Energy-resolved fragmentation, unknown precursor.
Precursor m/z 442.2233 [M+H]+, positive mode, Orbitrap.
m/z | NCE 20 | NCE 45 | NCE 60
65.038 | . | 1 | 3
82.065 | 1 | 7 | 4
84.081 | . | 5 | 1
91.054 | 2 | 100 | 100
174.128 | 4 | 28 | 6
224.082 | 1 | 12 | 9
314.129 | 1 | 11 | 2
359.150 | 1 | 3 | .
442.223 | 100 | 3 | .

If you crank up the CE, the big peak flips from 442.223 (C26H28N5O2+) to 91.054 (C7H7+).
Fragments: 224.082 C13H10N3O+, 174.128 C12H16N+, 91.054 C7H7+
Formula: C26H27N5O2
Name: N-(1-BENZYLPIPERIDIN-4-YL)-2-{2-OXO-3-PHENYL-1H,2H,3H-IMIDAZO[4,5-B]PYRIDIN-1-YL}ACETAMIDE
Smiles: O=C(Cn1c(=O)n(-c2ccccc2)c2ncccc21)NC1CCN(Cc2ccccc2)CC1
